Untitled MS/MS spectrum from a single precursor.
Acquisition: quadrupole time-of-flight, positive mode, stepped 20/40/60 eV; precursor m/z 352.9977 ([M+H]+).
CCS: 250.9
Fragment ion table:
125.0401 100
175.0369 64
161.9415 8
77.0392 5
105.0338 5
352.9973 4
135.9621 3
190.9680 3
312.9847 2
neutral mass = 351.9896
precursor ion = C12H9ClF3N2O3S+
fragments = 175.0369 C8H6F3O+; 161.9415 C4HClNO2S+; 125.0401 C7H6FO+; 105.0338 C7H5O+
formula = C12H8ClF3N2O3S
rdbe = 8
groups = amide, benzene ring, aryl fluoride, aryl chloride
smiles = O=C(NCc1ccc(OC(F)F)c(F)c1)c1snc(O)c1Cl
name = 4-chloro-N-{[4-(difluoromethoxy)-3-fluorophenyl]methyl}-3-hydroxy-1,2-thiazole-5-carboxamide
